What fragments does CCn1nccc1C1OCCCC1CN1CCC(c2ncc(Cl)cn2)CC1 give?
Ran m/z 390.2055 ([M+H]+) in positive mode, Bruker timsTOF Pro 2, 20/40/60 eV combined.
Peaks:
167.038   100 / 390.207   89 / 210.080   87 / 152.014   8 / 181.053   7 / 132.068   4 / 125.071   2 / 166.029   2
CCS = 192.4
